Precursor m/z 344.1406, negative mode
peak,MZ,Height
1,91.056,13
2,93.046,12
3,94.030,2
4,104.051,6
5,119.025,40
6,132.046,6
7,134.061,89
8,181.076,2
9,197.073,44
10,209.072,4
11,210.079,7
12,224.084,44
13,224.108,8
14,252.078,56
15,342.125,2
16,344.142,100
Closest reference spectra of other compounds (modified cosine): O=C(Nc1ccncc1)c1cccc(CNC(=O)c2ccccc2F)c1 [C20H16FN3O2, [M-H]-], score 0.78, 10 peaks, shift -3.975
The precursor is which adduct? [M-H]-
Chemical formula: C21H19N3O2
Structure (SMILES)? Cc1ccccc1C(=O)NCc1cccc(C(=O)Nc2ccncc2)c1
Which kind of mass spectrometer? Bruker timsTOF Pro 2
Which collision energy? 40 eV
CCS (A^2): 194.9
